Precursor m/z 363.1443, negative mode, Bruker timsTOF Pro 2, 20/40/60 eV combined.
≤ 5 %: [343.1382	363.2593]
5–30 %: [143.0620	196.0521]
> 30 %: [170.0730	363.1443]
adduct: [M-H]-
candidate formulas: C18H19F3N4O (+1.3 ppm), C20H25FO3S (+2.0 ppm), C10H26FN4O7P (-2.0 ppm), C11H26ClFN4O6 (-2.5 ppm), C11H22FN8O3P (-5.7 ppm); 83 CHNOPSFCl formulas within 10 ppm
formula: C18H19F3N4O
smiles: CC1(C)C(C(F)(F)F)CCN1C(=O)Nc1cnc(-c2ccccc2)nc1
name: 2,2-dimethyl-N-(2-phenylpyrimidin-5-yl)-3-(trifluoromethyl)pyrrolidine-1-carboxamide
